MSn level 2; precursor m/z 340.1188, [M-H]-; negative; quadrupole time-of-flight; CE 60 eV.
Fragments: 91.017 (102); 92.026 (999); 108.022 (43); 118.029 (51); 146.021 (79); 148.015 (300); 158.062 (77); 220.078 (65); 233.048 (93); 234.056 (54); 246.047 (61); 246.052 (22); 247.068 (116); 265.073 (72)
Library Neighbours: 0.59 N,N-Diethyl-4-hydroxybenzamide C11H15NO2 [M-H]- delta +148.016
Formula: C19H19NO5
Precursor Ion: C19H18NO5-
Fragments: 148.015 C8H4O3-, 92.026 C6H4O-, 91.017 C6H3O-
Smiles: COc1ccc(OC)c(C(=O)N2CCc3c(cccc3C(=O)O)C2)c1
